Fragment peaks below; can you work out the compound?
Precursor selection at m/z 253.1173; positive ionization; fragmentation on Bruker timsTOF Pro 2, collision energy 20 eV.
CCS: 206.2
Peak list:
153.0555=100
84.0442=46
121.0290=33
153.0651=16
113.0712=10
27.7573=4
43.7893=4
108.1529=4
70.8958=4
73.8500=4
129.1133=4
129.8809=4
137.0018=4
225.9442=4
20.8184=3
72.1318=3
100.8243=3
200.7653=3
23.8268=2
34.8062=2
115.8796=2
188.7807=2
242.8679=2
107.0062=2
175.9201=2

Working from [M+H]+: M = 253.1173 - 1.0073 = 252.1100 Da.
How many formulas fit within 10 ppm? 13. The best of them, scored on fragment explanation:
C7H17ClN6O2 -0.5 ppm, 60%
C10H18F2N2OS -3.0 ppm, 61%
C12H16N2O4 -3.9 ppm, 78%
C9H17FN2O5 -8.4 ppm, 72%
The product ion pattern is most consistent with C12H16N2O4 (mass error -3.9 ppm, RDBE 6).
Which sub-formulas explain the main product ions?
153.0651 C7H9N2O2+, loss of C5H8O2
153.0555 C8H9O3+, loss of C4H8N2O
121.0290 C7H5O2+, loss of C5H12N2O2
113.0712 C5H9N2O+, loss of C7H8O3
84.0442 C4H6NO+, loss of C8H11NO3
The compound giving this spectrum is methyl 5-{[(azetidine-1-carbonyl)amino]methyl}-2-methylfuran-3-carboxylate, C12H16N2O4, SMILES COC(=O)c1cc(CNC(=O)N2CCC2)oc1C.
